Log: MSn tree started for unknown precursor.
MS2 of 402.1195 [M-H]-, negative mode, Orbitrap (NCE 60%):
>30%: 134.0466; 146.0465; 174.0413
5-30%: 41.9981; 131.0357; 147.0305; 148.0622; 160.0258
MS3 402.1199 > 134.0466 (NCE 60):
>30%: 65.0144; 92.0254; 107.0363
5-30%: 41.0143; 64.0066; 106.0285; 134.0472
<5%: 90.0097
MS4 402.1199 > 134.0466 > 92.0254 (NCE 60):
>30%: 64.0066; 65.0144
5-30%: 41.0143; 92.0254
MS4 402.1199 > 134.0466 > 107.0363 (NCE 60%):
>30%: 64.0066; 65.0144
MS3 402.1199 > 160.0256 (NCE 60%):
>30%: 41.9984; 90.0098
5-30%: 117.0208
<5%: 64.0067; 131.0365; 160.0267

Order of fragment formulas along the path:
C21H16N5O4- -(C16H12O4)-> C5H4N5- -(CH2N2)-> C4H2N3-
C21H16N5O4- -(C16H12O4)-> C5H4N5- -(CHN)-> C4H3N4-
C21H16N5O4- -(C15H14O3)-> C6H2N5O-
Candidate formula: C21H17N5O4. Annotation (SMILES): c12ncnc(NC(=O)OC(c3ccccc3)c3ccccc3)c1ncn2CC(=O)O.
